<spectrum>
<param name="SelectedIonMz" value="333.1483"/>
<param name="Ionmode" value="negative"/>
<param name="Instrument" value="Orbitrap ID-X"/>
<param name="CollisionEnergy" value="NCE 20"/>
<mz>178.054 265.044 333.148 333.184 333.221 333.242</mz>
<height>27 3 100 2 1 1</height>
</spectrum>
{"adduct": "[M-H]-", "formula": "C14H26N2O5S", "groups": "carboxylic acid; sulfonamide; piperidine; morpholine", "smiles": "CC1(C)CCN(S(=O)(=O)N2CCOC(C)(C)C2)C(C(=O)O)C1"}
